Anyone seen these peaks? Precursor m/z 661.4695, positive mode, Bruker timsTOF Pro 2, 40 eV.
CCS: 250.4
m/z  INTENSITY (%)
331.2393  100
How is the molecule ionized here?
[2M+H]+
Determine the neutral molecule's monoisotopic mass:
330.2307
What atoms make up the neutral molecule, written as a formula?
C20H30N2O2
Elemental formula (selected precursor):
C40H61N4O4+
In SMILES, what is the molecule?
CN(C)C1CCC2(CC1)CCN(C(=O)Cc1ccc(O)cc1)CC2
